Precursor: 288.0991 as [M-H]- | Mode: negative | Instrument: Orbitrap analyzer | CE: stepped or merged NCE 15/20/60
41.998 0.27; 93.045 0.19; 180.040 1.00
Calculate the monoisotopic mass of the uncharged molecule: 289.1063. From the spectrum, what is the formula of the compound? C14H15N3O4. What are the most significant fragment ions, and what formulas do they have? 41.998 CNO-. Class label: Amino acids, peptides, and analogues. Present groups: carboxylic acid; carbamate; benzene ring; imidazole. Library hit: Z-His-OH. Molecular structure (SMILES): O=C(NC(Cc1cnc[nH]1)C(=O)O)OCc1ccccc1.
